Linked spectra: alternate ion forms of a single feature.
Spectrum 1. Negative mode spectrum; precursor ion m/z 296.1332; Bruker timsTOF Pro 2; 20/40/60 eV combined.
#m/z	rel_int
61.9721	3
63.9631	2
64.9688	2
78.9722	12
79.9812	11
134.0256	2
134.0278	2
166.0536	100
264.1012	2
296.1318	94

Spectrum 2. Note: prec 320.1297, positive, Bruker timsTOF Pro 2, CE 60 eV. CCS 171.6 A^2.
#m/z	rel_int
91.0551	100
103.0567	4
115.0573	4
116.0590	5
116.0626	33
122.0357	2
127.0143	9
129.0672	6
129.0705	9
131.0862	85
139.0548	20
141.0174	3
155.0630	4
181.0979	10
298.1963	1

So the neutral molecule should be 297.1405 from 296.1332 as [M-H]-; 297.1405 from 320.1297 as [M+Na]+.
Molecular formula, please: C15H23NO3S. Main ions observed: from the [M+Na]+ precursor, 131.0862 C10H11+, 116.0626 C9H8+, 91.0551 C7H7+. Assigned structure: C(CC)(CS(=O)(=O)NC1CCCc2ccccc21)OC.
